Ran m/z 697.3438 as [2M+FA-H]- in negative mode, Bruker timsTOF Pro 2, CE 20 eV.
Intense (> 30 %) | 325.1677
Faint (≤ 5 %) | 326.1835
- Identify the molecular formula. C18H22N4O2
- Product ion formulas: 325.1677 C18H21N4O2-
